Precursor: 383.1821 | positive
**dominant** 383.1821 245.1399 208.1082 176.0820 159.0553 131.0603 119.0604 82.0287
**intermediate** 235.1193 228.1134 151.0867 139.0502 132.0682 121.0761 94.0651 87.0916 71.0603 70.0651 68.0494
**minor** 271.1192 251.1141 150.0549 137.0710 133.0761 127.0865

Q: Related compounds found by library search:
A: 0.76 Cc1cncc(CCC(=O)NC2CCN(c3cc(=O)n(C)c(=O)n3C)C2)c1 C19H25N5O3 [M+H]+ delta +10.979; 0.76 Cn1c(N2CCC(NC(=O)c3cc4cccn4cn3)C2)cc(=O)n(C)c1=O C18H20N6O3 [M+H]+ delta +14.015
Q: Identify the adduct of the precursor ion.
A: [M+H]+
Q: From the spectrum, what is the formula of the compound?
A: C19H22N6O3
Q: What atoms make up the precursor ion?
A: C19H23N6O3+
Q: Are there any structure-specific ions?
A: 70.0651 = pyrrolinium (proline/pyrrolidine immonium)
Q: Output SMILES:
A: Cn1c(N2CCC(NC(=O)Cn3cnc4ccccc43)C2)cc(=O)n(C)c1=O
Q: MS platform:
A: Orbitrap ID-X
Q: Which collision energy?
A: merged NCE 20/45/60
